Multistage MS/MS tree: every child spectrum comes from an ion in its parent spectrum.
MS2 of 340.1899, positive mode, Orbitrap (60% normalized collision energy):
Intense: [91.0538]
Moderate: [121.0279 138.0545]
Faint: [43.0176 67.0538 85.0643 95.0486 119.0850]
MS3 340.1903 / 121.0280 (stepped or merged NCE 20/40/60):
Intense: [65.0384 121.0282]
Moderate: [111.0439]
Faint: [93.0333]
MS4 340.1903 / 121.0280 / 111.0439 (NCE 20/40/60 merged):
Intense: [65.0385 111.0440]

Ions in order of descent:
C21H26NO3+, minus C14H21NO gives C7H5O2+
{"adduct": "[M+H]+", "formula": "C21H25NO3", "smiles": "CCC(NC(=O)c1ccc(OCC2CCCO2)cc1)c1ccccc1"}
